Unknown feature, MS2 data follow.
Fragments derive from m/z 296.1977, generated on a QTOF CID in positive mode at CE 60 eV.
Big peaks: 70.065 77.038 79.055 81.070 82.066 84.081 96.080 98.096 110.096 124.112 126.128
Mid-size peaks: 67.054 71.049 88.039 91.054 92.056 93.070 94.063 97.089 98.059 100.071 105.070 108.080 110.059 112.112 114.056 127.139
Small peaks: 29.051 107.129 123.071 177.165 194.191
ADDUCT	[M+H]+
NEUTRAL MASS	295.1896
PRECURSOR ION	C15H26N3O3+
FRAGMENTS	84.081 C5H10N+; 82.066 C5H8N+; 81.070 C6H9+
DIAGNOSTIC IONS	84.081 = tetrahydropyridinium (piperidine type)
FORMULA	C15H25N3O3
RDBE	5
GROUPS	alcohol, urea, piperidine
SMILES	CCc1onc(C)c1NC(=O)N1CCCC(CC)(CO)C1
